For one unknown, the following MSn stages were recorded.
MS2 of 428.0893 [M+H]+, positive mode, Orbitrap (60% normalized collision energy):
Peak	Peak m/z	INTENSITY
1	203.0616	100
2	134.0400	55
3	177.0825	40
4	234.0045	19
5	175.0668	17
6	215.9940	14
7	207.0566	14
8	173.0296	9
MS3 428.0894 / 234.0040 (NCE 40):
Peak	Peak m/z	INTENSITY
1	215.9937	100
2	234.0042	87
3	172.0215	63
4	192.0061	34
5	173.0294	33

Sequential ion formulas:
C21H19FN3O2S2+, minus C10H11FN2O gives C11H8NOS2+
Formula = C21H18FN3O2S2
Smiles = Cn1nc(-c2ccc(F)cc2)cc1C(=O)NCC(O)c1ccc(-c2cccs2)s1
